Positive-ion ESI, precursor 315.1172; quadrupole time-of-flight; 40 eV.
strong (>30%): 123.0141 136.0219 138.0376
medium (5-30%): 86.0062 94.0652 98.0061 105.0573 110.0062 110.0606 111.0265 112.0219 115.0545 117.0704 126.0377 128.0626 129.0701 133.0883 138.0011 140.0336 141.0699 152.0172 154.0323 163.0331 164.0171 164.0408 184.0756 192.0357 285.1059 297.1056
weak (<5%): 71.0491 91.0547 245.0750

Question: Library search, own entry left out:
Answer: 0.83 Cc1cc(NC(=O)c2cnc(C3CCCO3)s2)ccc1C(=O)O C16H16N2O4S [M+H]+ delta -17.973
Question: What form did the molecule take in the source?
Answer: [M+H]+
Question: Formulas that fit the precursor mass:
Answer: C17H18N2O2S (+3.3 ppm), C11H18ClF3N4O (-7.0 ppm), C18H19O3P (+8.7 ppm); 52 CHNOPSFCl formulas within 10 ppm
Question: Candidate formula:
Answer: C17H18N2O2S
Question: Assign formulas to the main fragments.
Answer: 138.0376 C7H8NS+, 138.0011 C6H4NOS+, 136.0219 C7H6NS+, 126.0377 C6H8NS+, 123.0141 C6H5NS+, 117.0704 C9H9+, 98.0061 C4H4NS+, 86.0062 C3H4NS+
Question: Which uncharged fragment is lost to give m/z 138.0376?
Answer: C10H11NO2
Question: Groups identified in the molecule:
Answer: amide; benzene ring; thiazole
Question: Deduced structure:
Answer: c12ccccc1C(CNC(=O)c1cnc(C3CCCO3)s1)C2
